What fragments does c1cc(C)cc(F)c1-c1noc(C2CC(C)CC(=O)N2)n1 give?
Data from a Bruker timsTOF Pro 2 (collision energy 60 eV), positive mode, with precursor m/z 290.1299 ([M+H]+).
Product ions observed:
69.0337   100 [C4H5O+], 77.0388   18 [C6H5+], 83.0292   14, 97.0456   8 [C6H6F+], 104.0499   8, 106.0659   2, 109.0448   21 [C7H6F+], 112.0757   4 [C6H10NO+], 124.0566   11, 136.0428   10 [C7H5FN2+], 149.0503   4 [C8H6FN2+], 151.0665   12 [C8H8FN2+]
